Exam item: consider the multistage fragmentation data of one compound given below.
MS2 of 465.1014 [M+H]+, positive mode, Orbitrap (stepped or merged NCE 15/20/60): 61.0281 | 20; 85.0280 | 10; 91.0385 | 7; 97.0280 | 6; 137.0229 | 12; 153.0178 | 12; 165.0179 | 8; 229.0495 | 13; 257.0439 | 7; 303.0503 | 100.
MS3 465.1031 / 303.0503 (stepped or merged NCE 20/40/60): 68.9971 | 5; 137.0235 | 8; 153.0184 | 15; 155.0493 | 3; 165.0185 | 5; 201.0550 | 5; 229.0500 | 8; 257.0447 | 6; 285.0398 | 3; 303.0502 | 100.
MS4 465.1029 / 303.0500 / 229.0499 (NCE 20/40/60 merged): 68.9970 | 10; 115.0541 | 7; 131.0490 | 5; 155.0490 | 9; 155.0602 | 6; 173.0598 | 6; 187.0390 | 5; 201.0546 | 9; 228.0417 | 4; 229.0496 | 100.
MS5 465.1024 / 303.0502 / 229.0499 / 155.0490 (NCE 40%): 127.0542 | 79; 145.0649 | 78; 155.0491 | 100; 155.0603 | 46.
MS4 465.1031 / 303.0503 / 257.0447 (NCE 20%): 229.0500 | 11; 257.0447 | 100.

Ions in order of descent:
C21H21O12+, minus C6H10O5 gives C15H11O7+, minus CH2O2 gives C14H9O5+
{"formula": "C21H20O12", "smiles": "c1c(O)cc2oc(-c3ccc(O)c(O)c3)c(OC3OC(CO)C(O)C(O)C3O)c(=O)c2c1O", "reported_from": "Hypericum perforatum, Malus pumila, Malus domestica and others"}
